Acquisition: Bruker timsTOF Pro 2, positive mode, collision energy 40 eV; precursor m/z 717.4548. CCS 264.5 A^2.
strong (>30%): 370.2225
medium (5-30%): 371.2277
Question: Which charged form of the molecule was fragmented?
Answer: [2M+Na]+
Question: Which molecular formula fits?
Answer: C18H29N5O2
Question: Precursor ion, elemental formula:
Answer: C36H58N10NaO4+
Question: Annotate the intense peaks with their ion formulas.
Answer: 370.2225 C18H29N5NaO2+
